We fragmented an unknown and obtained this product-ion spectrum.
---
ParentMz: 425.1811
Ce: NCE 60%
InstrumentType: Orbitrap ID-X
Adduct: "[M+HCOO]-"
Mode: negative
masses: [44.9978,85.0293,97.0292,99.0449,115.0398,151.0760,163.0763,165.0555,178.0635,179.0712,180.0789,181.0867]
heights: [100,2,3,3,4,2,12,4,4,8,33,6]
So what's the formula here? C20H28O7. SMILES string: CC=C(C)C(=O)OC1C=C(CO)C(=O)C(OC(=O)C(C)=CCO)C1C(C)C. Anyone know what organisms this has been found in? Sphaeranthus confertifolius.
